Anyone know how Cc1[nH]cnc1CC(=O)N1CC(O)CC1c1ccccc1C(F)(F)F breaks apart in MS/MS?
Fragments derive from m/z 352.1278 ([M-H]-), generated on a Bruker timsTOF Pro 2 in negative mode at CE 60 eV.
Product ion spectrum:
s, 30-100%:
93.046
m, 5-30%:
95.062; 121.040; 121.043; 145.026; 145.029; 154.065
w, 0-5%:
66.036; 95.064; 126.035; 133.047; 161.042
Collision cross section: 181.5
